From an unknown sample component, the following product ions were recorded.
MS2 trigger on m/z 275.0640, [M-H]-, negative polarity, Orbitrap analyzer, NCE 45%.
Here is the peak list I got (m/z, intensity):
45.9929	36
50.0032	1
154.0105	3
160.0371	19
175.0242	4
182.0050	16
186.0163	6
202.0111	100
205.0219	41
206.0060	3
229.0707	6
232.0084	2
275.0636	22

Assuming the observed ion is [M-H]-, M is 275.0640 + 1.0073 = 276.0713 Da.
Considering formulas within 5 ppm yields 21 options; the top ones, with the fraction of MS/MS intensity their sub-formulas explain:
C8H12N4O7 +2.5 ppm, 94%
C11H11F3N2O3 -3.3 ppm, 100%
C6H17FN4O3S2 -4.8 ppm, 90%
We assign C11H11F3N2O3, which fits the MS/MS peaks best (-3.3 ppm; RDBE = 6).
Explaining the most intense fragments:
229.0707 C11H10F3NO-, loss of a nitro radical (NO2)
160.0371 C7H5F3N-, loss of C4H5NO3
45.9929 NO2-, loss of C11H10F3NO
Fragmentation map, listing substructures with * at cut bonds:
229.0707 *c1ccc(NC(=O)C(C)C)cc1C(F)(F)F
160.0371 *Nc1ccc(*)c(C(F)(F)F)c1
Identified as flutamide (C11H11F3N2O3); SMILES: CC(C)C(=O)Nc1ccc([N+](=O)[O-])c(C(F)(F)F)c1
Assign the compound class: Benzene and substituted derivatives / Trifluoromethylbenzenes
